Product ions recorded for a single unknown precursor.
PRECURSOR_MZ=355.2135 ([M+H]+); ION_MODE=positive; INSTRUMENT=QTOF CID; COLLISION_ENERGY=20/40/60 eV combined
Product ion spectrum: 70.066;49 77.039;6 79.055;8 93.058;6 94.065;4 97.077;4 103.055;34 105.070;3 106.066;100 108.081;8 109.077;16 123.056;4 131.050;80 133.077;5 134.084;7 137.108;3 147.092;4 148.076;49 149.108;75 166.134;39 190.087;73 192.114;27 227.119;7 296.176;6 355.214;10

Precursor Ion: C20H27N4O2+
Formula: C20H26N4O2
Groups: amide; benzene ring; pyrrolidine; pyrazole
Smiles: C(C(=O)N1CCCC1c1c(C)n[nH]c1C)C(NC(C)=O)c1ccccc1
